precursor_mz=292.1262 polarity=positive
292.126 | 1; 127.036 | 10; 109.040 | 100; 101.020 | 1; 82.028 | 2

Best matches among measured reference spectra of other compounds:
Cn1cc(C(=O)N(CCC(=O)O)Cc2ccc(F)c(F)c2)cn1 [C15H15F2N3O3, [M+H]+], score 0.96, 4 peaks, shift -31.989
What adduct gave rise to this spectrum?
[M+H]+
Proposed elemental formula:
C15H15F2N3O
What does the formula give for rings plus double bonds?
9
Tentative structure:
Cn1cc(C(=O)N(Cc2c(F)cccc2F)C2CC2)cn1
MS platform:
Bruker timsTOF Pro 2
Energy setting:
stepped 20/40/60 eV
CCS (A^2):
159.5
